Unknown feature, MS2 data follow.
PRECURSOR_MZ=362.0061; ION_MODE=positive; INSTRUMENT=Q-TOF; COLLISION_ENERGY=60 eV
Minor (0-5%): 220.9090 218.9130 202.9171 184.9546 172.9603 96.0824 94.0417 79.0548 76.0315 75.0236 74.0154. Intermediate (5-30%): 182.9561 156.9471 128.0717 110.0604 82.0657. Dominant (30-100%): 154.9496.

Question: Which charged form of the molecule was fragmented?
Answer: [M+H]+
Question: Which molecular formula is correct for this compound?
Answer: C13H16BrNO4S
Question: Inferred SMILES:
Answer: CC1CCC(C(=O)O)CN1S(=O)(=O)c1ccccc1Br
Question: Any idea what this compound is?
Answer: 1-(2-bromobenzenesulfonyl)-6-methylpiperidine-3-carboxylic acid
